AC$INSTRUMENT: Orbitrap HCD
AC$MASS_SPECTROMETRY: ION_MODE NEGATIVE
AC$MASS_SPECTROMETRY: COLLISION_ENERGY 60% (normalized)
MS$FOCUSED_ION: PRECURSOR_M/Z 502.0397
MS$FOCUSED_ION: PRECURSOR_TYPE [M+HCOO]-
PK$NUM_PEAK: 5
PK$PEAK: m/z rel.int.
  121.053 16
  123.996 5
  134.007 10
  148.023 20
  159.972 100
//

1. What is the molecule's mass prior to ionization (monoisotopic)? 457.0419
2. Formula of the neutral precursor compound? C22H17Cl2N3O2S
3. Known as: diflapolin
4. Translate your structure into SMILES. Cc1cc(OCc2nc3ccccc3s2)ccc1NC(=O)Nc1ccc(Cl)c(Cl)c1
